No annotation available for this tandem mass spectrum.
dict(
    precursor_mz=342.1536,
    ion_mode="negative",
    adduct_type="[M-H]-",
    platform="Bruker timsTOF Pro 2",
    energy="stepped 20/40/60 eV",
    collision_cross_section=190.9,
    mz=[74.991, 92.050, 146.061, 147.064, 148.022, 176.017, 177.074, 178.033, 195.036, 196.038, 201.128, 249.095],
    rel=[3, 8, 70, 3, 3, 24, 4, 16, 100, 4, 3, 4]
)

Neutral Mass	343.1606
Precursor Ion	C20H24NO2S-
Fragments	249.095 C14H17O2S-; 195.036 C9H9NO2S-; 178.033 C9H8NOS-; 177.074 C11H13S-; 176.017 C9H6NOS-; 146.061 C9H8NO-; 92.050 C6H6N-; 74.991 C2H3OS-
Formula	C20H25NO2S
Rdbe	9
Groups	amide; benzene ring
Smiles	CC(C)(C)c1ccc(CS(=O)CCC(=O)Nc2ccccc2)cc1
